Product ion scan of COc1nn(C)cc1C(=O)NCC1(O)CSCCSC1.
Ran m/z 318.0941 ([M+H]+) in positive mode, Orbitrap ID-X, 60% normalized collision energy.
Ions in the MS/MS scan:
71.060|82, 85.010|31, 99.026|47, 116.982|39, 139.050|999, 145.014|70
